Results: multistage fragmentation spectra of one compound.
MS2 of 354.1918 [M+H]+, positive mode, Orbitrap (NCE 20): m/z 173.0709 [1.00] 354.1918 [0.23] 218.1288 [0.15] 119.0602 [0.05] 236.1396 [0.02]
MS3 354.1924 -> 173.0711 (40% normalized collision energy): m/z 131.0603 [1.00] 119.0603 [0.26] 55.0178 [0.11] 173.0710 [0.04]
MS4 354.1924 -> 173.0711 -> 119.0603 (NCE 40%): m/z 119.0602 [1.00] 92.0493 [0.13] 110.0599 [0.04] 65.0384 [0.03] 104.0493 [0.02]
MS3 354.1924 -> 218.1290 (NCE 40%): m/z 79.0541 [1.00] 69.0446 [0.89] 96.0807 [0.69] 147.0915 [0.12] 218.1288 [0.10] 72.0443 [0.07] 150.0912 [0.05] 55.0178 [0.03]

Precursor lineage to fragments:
C19H24N5O2+ -(C9H15N3O)-> C10H9N2O+ -(C3H2O)-> C7H7N2+
C19H24N5O2+ -(C7H8N2O)-> C12H16N3O+
Which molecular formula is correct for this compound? C19H23N5O2. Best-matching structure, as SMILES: O=C(CCn1ccc2cccnc21)NC1CC(Cn2cccn2)CC1O.
